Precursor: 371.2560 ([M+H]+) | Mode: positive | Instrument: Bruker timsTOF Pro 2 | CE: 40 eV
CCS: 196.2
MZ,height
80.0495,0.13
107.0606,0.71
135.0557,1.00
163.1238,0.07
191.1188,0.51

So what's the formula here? C20H30N6O
Annotated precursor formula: C20H31N6O+
What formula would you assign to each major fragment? 191.1188 C11H15N2O+, 163.1238 C10H15N2+, 135.0557 C7H7N2O+, 107.0606 C6H7N2+, 80.0495 C5H6N+
Deduced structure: C(C)(CC)n1ncc(C(=O)N2CCC(c3n[nH]c(CC)n3)CC2)c1C1CC1
